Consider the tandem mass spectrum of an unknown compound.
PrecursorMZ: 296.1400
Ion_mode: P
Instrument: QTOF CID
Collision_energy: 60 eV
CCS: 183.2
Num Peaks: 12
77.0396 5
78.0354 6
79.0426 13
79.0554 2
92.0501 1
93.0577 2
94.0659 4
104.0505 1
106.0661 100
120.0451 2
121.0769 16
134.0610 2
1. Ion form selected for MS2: [M+H]+
2. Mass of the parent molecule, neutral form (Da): 295.1321
3. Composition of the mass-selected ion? C17H18N3O2+
4. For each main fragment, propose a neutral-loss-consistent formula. 121.0769 C7H9N2+, 106.0661 C7H8N+, 79.0426 C5H5N+
5. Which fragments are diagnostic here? 77.0396 = phenyl
6. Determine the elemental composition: C17H17N3O2
7. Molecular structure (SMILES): CC(C(=O)Nc1ccc2c(c1)NC(=O)CC2)c1cccnc1
